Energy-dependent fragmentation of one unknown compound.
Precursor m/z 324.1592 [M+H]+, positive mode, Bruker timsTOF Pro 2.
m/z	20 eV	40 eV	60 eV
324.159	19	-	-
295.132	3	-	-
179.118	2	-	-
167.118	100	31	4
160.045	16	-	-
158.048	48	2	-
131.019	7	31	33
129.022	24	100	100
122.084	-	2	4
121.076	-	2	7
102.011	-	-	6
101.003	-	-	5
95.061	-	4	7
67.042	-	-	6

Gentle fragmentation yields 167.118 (C9H15N2O+) as the main ion, while stronger fragmentation makes 129.022 (C5H6ClN2+) the main ion.
Fragments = 167.118 C9H15N2O+; 158.048 C6H9ClN3+; 129.022 C5H6ClN2+
Formula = C15H22ClN5O
Smiles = Cn1cc(Cl)c(CNCC2CCCOC2c2ccnn2C)n1
